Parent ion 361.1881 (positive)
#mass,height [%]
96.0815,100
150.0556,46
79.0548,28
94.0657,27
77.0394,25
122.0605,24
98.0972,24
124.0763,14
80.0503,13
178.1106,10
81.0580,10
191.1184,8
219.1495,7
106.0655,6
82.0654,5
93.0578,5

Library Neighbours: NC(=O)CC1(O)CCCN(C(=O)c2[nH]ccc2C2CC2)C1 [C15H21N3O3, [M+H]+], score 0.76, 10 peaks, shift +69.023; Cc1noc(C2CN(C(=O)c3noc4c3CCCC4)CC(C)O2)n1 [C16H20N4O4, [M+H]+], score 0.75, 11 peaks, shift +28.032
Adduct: [M+H]+
Candidate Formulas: C18H24N4O4 (+3.0 ppm), C13H25ClN8O2 (+5.3 ppm), C11H21FN10O3 (+7.2 ppm); 57 CHNOPSFCl formulas within 10 ppm
Formula: C18H24N4O4
Name: 3-{2-[5-(methoxymethyl)-1,2,4-oxadiazol-3-yl]azepane-1-carbonyl}-4,5,6,7-tetrahydro-1,2-benzoxazole
Smiles: COCc1nc(C2CCCCCN2C(=O)c2noc3c2CCCC3)no1
Instrument: Bruker timsTOF Pro 2
Collision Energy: 60 eV
Ccs: 183.5
